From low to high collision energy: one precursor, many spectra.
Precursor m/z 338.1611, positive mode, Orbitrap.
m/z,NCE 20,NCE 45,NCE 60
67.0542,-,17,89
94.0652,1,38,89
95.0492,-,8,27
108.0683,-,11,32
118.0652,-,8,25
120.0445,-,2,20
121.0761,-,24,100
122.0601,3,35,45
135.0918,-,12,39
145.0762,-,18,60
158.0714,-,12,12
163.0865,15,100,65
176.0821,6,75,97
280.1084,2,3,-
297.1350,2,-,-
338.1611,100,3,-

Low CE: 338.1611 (C18H20N5O2+) most intense. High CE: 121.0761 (C7H9N2+) most intense.
ADDUCT	[M+H]+
FORMULA	C18H19N5O2
SMILES	Cc1ncc(C(=O)Oc2ccc(-c3ncn(C)n3)cc2)c(C(C)C)n1
